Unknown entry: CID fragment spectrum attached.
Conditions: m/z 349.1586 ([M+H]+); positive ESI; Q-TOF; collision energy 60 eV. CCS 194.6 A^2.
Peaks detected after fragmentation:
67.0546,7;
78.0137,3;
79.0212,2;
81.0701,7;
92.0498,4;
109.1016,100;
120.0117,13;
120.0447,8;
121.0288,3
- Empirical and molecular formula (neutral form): C18H24N2O3S
- Substructure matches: amide; benzene ring
- Annotated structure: C1C2CCC1C(C)(C(=O)Nc1ccc(C(=O)N=S(C)(C)=O)cc1)C2
